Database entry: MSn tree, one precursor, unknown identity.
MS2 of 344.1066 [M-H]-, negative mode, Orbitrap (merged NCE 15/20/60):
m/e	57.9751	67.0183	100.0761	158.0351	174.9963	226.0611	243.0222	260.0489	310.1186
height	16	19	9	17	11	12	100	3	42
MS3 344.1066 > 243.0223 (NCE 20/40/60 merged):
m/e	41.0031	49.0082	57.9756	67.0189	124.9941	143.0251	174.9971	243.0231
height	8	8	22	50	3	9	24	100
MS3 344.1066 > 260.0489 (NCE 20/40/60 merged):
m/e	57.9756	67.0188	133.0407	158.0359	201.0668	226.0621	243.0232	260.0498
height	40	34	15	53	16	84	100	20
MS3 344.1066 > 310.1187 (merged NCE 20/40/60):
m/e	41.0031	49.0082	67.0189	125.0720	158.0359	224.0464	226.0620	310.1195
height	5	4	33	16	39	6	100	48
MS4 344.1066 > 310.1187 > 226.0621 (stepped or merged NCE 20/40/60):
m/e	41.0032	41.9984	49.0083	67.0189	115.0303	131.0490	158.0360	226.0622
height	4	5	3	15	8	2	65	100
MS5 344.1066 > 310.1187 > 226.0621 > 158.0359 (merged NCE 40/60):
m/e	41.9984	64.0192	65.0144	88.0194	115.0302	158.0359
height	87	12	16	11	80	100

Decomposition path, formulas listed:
C17H18N3O3S- -(C5H11NO)-> C12H7N2O2S-
C17H18N3O3S- -(C5H8O)-> C12H10N3O2S-
C17H18N3O3S- -(H2S)-> C17H16N3O3-
1. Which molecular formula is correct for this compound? C17H19N3O3S
2. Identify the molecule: N-(3-{[(pentanoylamino)carbothioyl]amino}phenyl)-2-furamide
3. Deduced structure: CCCCC(=O)NC(=S)Nc1cccc(NC(=O)c2ccco2)c1
